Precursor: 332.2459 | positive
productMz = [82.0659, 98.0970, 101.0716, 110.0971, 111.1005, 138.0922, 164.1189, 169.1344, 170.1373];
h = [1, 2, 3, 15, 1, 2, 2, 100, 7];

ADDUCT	[M+H]+
NEUTRAL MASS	331.2372
FORMULA	C18H29N5O
SMILES	CNC(=O)CN1CCC(CN(C)c2cc(C)nc(C3CC3)n2)CC1
INSTRUMENT	Bruker timsTOF Pro 2
COLLISION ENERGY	40 eV
